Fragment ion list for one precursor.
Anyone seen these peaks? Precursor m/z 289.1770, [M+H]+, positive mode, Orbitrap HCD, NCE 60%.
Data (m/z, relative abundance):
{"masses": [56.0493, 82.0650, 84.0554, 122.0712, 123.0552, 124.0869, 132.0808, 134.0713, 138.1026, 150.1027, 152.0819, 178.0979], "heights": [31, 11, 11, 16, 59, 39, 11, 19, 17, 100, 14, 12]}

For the [M+H]+ case the neutral comes to 289.1770 - 1.0073 = 288.1697 Da.
Neutral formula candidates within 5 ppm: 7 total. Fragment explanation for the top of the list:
C14H20N6O -0.5 ppm, 100%
C14H28N2S2 +1.2 ppm, 12%
C13H24N2O5 +4.2 ppm, 12%
C11H21FN6O2 -4.4 ppm, 88%
Final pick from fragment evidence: C14H20N6O, at -0.5 ppm, RDBE 8.
The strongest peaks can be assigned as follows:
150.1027 C8H12N3+, loss of C6H9N3O
134.0713 C7H8N3+, loss of C7H13N3O
124.0869 C6H10N3+, loss of C8H11N3O
123.0552 C6H7N2O+, loss of C8H14N4
56.0493 C3H6N+, loss of C11H15N5O
Substructure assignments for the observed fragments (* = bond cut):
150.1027 *CCC(CC*)c1nncn1C
123.0552 *c1cc(C)nc(OC)n1
This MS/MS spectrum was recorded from COc1nc(C)cc(N2CCC(c3nncn3C)CC2)n1, which has the formula C14H20N6O.
